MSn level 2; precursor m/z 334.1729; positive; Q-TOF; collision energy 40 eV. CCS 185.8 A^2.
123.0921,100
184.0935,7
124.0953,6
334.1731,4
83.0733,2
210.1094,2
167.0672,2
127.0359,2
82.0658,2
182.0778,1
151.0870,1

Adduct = [M+H]+
Formula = C18H21F2N3O
Fragments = 184.0935 C10H12F2N+; 123.0921 C7H11N2+
Smiles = CC(C(=O)N1CCC(c2c(F)cccc2F)C1)c1c(C)n[nH]c1C
